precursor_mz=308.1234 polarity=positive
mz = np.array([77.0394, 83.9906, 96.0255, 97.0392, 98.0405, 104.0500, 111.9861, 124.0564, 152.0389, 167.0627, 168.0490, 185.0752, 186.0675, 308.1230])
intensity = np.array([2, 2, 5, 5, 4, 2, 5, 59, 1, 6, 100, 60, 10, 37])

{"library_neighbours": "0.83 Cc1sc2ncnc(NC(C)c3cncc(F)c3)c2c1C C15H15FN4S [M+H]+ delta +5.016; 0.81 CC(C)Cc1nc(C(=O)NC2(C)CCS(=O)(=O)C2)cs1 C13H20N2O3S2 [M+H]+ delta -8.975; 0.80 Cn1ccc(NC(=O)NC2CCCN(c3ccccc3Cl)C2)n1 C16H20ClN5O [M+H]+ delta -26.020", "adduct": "[M+H]+", "candidate_formulas": "C17H22ClNS (-0.1 ppm), C15H18FN3OS (+2.2 ppm), C14H17N3O5 (-2.3 ppm), C10H18F5N3S (+6.4 ppm), C17H19ClFNO (+7.2 ppm); 37 CHNOPSFCl formulas within 10 ppm", "formula": "C15H18FN3OS", "groups": "amide, pyridine, thiazole, aryl fluoride", "smiles": "CC(NC(=O)c1csc(C(C)(C)C)n1)c1cncc(F)c1", "name": "2-tert-butyl-N-[1-(5-fluoropyridin-3-yl)ethyl]-1,3-thiazole-4-carboxamide", "instrument": "Bruker timsTOF Pro 2", "collision_energy": "stepped 20/40/60 eV", "ccs": "180.5"}
